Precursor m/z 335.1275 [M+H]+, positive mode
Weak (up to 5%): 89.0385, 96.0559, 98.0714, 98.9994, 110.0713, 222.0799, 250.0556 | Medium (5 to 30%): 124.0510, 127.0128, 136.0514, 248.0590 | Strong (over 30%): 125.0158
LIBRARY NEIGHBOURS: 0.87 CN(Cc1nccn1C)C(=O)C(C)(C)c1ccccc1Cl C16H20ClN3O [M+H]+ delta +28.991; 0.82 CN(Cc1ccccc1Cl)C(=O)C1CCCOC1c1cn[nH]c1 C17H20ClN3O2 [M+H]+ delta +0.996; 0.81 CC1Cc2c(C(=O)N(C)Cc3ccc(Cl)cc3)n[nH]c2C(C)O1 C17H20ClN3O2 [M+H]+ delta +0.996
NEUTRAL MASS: 334.1197
CANDIDATE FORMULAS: C16H19ClN4O2 (+1.7 ppm), C14H15FN6O3 (+3.8 ppm), C11H17ClF2N8 (-9.1 ppm), C8H20F2N6O4S (-9.7 ppm); 76 CHNOPSFCl formulas within 10 ppm
FORMULA: C16H19ClN4O2
FRAGMENTS: 136.0514 C6H6N3O+, 125.0158 C7H6Cl+, 124.0510 C5H6N3O+
SMILES: CC(C)N(Cc1cccc(Cl)c1)C(=O)C(=O)Nc1ccn(C)n1
INSTRUMENT: Bruker timsTOF Pro 2
COLLISION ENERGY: 40 eV
CCS: 179.6
